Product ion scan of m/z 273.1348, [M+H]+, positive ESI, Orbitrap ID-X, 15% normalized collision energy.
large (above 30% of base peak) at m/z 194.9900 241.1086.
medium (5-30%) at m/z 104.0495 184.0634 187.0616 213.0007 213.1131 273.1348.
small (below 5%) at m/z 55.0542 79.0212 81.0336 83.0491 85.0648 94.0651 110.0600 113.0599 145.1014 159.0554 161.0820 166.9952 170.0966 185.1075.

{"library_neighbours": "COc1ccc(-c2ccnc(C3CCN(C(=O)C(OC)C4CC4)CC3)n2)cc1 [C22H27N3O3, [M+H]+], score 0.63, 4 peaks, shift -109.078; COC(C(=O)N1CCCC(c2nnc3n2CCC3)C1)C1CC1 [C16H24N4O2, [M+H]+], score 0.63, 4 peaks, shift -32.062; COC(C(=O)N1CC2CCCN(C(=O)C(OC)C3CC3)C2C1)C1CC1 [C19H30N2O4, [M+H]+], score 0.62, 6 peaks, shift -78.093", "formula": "C14H16N4O2", "smiles": "COC(C(=O)Nc1cn(-c2ccccc2)nn1)C1CC1"}
